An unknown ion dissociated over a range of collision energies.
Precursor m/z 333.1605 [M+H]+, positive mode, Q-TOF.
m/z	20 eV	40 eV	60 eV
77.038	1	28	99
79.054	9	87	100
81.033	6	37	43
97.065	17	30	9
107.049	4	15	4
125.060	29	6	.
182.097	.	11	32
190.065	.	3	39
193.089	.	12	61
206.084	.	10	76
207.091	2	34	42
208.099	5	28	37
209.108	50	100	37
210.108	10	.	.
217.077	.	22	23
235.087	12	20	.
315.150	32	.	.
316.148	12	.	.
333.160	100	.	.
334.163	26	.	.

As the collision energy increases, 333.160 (C21H21N2O2+) gives way to 79.054 (C6H7+) as the dominant ion.
Fragment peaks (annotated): 315.150 C21H19N2O+; 235.087 C15H11N2O+; 217.077 C15H9N2+; 209.108 C14H13N2+; 208.099 C14H12N2+; 207.091 C14H11N2+; 206.084 C14H10N2+; 193.089 C14H11N+. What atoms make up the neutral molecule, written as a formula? C21H20N2O2. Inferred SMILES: O=C(Nc1c(-c2ccccc2)[nH]c2ccccc12)C1CC2CCC1O2.
